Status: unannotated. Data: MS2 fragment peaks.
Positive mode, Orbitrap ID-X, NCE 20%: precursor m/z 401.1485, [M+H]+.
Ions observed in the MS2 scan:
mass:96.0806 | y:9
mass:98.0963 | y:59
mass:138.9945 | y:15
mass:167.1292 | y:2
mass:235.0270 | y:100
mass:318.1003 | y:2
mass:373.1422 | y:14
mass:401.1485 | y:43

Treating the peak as [M+H]+ leaves a neutral of 401.1485 - 1.0073 = 400.1412 Da.
Within 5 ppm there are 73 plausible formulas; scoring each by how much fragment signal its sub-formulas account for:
C18H21N6O3P -0.1 ppm, 100%
C19H21ClN6O2 -0.6 ppm, 100%
C14H22Cl2N10 +1.6 ppm, 100%
Coverage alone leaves C19H21ClN6O2 and C14H22Cl2N10 tied. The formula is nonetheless C19H21ClN6O2 (-0.6 ppm, RDBE 12).
Fragment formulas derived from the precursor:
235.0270 C11H8ClN2O2+, loss of C8H14N4
98.0963 C6H12N+, loss of C13H10ClN5O2
96.0806 C6H10N+, loss of C13H12ClN5O2
Give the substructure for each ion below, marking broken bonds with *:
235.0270 *C(=O)CCc1nnc(-c2ccc(Cl)cc2)o1
98.0963 *CC1CCN(*)CC1
96.0806 *CC1CCN(*)CC1
Hence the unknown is c1cn(CC2CCN(C(=O)CCc3nnc(-c4ccc(Cl)cc4)o3)CC2)nn1, corresponding to C19H21ClN6O2.
